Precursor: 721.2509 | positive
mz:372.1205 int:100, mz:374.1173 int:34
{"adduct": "[2M+Na]+", "formula": "C16H20ClN5O2", "instrument": "Bruker timsTOF Pro 2", "collision_energy": "40 eV", "ccs": "273.6"}
